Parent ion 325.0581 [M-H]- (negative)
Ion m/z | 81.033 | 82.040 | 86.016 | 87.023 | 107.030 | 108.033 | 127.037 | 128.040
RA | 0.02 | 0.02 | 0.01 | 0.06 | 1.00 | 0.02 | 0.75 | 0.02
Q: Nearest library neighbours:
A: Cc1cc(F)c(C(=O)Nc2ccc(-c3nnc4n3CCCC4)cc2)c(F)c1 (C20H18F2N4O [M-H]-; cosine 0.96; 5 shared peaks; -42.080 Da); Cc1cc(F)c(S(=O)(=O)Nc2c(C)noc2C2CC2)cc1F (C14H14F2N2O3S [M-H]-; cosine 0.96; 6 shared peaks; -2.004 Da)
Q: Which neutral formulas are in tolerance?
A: C13H12F2N4O2S (+1.5 ppm), C11H14F3N2O4P (+3.2 ppm), C12H17ClF2N2O2S (-4.2 ppm), C12H16F2O6S (+5.6 ppm), C13H7FN8O2 (-6.8 ppm); 92 CHNOPSFCl formulas within 10 ppm
Q: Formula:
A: C13H12F2N4O2S
Q: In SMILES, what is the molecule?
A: c1(NS(=O)(=O)c2cc(F)c(C)cc2F)ccn(CCC#N)n1
Q: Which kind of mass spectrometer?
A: Bruker timsTOF Pro 2
Q: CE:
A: 60 eV
Q: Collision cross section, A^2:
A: 171.4
